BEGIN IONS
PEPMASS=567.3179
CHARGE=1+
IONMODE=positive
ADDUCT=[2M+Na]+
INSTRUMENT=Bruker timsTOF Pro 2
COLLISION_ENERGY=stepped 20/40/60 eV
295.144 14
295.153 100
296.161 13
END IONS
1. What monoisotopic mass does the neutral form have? 272.1637
2. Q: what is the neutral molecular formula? C15H20N4O
